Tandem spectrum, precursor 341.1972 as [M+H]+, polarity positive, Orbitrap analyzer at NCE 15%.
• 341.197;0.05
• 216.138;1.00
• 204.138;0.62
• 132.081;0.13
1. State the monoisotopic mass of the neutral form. 340.1899
2. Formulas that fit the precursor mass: C19H24N4O2 (0.0 ppm), C15H29FO7 (+0.6 ppm), C13H30Cl2N6 (-2.9 ppm), C12H21FN10O (+4.5 ppm); 19 CHNOPSFCl formulas within 5 ppm
3. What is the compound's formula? C19H24N4O2
4. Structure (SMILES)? CC(C)CC(=O)N1CCc2cc(CNC(=O)c3ccnn3C)ccc21
5. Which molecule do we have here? 1-METHYL-N-{[1-(3-METHYLBUTANOYL)-2,3-DIHYDRO-1H-INDOL-5-YL]METHYL}-1H-PYRAZOLE-5-CARBOXAMIDE
